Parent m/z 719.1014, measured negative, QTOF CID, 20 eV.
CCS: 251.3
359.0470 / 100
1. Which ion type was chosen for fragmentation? [2M-H]-
2. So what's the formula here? C14H17ClN2O5S
3. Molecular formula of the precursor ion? C28H33Cl2N4O10S2-
